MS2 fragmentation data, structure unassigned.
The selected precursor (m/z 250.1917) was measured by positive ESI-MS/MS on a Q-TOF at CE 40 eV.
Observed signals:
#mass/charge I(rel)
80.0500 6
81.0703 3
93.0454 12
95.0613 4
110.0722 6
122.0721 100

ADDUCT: [M+H]+
FORMULA: C14H23N3O
SMILES: C(Nc1nccc(C)n1)C1CCOC1C(C)(C)C
NAME: N-{[(2S,3R)-2-tert-butyloxolan-3-yl]methyl}-4-methylpyrimidin-2-amine
